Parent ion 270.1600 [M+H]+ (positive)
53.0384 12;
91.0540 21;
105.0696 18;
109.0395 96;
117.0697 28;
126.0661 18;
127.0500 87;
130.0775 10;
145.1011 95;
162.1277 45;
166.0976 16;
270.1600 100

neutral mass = 269.1528
formula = C16H19N3O
fragments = 166.0976 C8H12N3O+, 162.1277 C11H16N+, 145.1011 C11H13+, 126.0661 C5H8N3O+, 117.0697 C9H9+, 109.0395 C5H5N2O+, 105.0696 C8H9+, 91.0540 C7H7+
groups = amide, benzene ring, pyrazole
smiles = CCC1Cc2ccccc2CN1C(=O)c1cc(C)[nH]n1
instrument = Orbitrap ID-X
collision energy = NCE 20/30/60 merged
